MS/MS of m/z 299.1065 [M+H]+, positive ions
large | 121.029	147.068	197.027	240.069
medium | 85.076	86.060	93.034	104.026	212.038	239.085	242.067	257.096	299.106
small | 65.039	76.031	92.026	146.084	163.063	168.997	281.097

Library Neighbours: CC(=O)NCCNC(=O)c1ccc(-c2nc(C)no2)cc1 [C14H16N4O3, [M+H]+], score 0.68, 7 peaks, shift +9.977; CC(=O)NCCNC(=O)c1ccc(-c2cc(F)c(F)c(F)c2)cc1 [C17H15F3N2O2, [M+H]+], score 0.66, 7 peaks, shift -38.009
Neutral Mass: 298.0987
Formula: C13H18N2O4S
Rdbe: 6
Smiles: CCS(=O)(=O)c1ccc(C(=O)NCCNC(C)=O)cc1
Instrument: Bruker timsTOF Pro 2
Collision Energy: 20/40/60 eV combined
Ccs: 175.5
